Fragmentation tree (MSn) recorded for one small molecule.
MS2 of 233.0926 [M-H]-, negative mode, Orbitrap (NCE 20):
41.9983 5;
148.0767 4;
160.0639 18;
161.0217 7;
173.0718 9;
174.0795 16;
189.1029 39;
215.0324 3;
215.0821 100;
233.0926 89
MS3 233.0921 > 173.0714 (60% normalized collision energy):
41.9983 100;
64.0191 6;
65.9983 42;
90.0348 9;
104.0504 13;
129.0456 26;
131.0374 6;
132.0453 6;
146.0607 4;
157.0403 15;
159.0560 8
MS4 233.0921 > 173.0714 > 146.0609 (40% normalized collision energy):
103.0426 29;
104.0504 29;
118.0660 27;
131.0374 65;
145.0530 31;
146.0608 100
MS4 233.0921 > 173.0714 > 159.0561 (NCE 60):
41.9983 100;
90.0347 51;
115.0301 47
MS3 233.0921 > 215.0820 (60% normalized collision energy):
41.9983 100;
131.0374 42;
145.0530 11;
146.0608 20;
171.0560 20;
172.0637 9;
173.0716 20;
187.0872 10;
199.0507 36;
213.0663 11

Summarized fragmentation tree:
C12H13N2O3- -(C2H4O2)-> C10H9N2O- -(CHN)-> C9H8NO-
C12H13N2O3- -(C2H4O2)-> C10H9N2O- -(CH2)-> C9H7N2O-
C12H13N2O3- -(H2O)-> C12H11N2O2-
1. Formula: C12H14N2O3
2. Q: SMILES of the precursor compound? Cc1nc2onc(C)c2c(C)c1CCC(=O)O
3. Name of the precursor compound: 3-{trimethyl-[1,2]oxazolo[5,4-b]pyridin-5-yl}propanoic acid
